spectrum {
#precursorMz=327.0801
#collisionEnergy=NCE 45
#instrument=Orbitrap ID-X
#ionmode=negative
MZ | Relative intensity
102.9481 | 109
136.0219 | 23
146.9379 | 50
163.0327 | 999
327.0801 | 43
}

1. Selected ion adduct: [M-H]-
2. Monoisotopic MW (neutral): 328.0882
3. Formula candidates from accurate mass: C17H16N2O3S (-2.4 ppm), C11H15F3N2O6 (-2.6 ppm), C15H10F2N6O (-3.2 ppm), C17H13F5O (-3.9 ppm), C25H12O (-4.4 ppm); 43 CHNOPSFCl formulas within 5 ppm
4. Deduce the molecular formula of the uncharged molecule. C17H16N2O3S
5. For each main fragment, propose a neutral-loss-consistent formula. 163.0327 C8H7N2S-
6. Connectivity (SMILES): Cc1ccc2nc(NC(=O)C3C4CC5OC(=O)C3C5C4)sc2c1
